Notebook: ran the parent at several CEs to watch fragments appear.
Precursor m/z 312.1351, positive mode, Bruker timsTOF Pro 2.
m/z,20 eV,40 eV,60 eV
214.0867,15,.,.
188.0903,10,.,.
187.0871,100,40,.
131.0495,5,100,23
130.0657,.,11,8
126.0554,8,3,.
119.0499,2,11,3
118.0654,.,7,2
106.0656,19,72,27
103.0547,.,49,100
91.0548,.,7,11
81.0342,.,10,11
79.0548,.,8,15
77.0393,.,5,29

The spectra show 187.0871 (C11H11N2O+) as the strongest signal at low energy, with 103.0547 (C8H7+) taking its place at high energy.
Adduct:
[M+H]+
Fragment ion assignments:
214.0867 C13H12NO2+; 187.0871 C11H11N2O+; 131.0495 C9H7O+; 130.0657 C9H8N+; 119.0499 C8H7O+; 106.0656 C7H8N+; 103.0547 C8H7+; 91.0548 C7H7+
Deduce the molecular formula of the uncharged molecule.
C17H17N3O3
Can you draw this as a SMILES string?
Cc1noc(CC(NC(=O)Cc2ccco2)c2ccccc2)n1
